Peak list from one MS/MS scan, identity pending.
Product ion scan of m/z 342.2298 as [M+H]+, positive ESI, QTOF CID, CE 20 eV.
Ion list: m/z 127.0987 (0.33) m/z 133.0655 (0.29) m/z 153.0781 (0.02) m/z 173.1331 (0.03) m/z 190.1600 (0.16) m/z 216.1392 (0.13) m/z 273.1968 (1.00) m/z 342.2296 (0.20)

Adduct [M+H]+ -> M = 342.2298 - 1.0073 = 341.2225 Da
Within 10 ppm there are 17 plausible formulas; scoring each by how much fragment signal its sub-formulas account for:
C16H28FN5O2 -0.5 ppm, 93%
C19H27N5O +2.8 ppm, 100%
C14H27F4N5 +6.6 ppm, 74%
C18H31NO5 +6.7 ppm, 61%
C16H31N5OS -7.1 ppm, 42%
Given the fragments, C19H27N5O is the most plausible formula (+2.8 ppm; RDBE 9).
Identify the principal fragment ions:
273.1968 C17H25N2O+, loss of C2H3N3
216.1392 C14H18NO+, loss of C5H10N4
190.1600 C13H20N+, loss of C6H8N4O
127.0987 C5H11N4+, loss of C14H17NO
Fragments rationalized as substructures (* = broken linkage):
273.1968 *CC(C)NC(=O)N1CCCCC1c1cccc(C)c1C
216.1392 *C(=O)N1CCCCC1c1cccc(C)c1C
190.1600 *N1CCCCC1c1cccc(C)c1C
127.0987 *NC(C)Cn1cncn1
The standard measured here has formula C19H27N5O and structure C1CCC(c2cccc(C)c2C)N(C(=O)NC(C)Cn2cncn2)C1.
